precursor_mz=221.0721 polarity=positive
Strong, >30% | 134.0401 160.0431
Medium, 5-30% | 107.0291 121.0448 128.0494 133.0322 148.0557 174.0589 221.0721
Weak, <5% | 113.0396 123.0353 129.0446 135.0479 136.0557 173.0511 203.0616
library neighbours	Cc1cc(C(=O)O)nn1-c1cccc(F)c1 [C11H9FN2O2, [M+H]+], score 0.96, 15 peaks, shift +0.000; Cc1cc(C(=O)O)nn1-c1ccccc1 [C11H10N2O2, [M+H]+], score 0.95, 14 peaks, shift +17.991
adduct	[M+H]+
candidate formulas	C11H9FN2O2 (+0.1 ppm), C12H13O2P (-2.2 ppm), C8H13ClF4 (+2.9 ppm), C6H10ClFN6 (+4.0 ppm); 6 CHNOPSFCl formulas within 5 ppm
formula	C11H9FN2O2
fragments	174.0589 C10H7FN2+; 173.0511 C10H6FN2+; 160.0431 C9H5FN2+
smiles	Cc1cc(C(=O)O)nn1-c1ccc(F)cc1
instrument	Orbitrap ID-X
collision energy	60% (normalized)
